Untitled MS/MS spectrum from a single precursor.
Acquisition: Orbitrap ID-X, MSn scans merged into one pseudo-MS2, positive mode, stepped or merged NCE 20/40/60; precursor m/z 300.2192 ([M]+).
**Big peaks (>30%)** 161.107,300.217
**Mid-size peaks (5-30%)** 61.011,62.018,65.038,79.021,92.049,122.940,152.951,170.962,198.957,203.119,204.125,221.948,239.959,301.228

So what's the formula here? C19H28N2O. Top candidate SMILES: O=C(CCC1CCCCC1)Nc1cccc(N2CCCC2)c1.
